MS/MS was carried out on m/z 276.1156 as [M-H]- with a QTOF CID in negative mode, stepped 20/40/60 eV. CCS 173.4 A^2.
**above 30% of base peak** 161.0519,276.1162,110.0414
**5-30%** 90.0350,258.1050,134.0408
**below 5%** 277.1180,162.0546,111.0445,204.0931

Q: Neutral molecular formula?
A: C14H16FN3O2
Q: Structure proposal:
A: CN(CCC(=O)O)Cc1ccn(-c2cccc(F)c2)n1
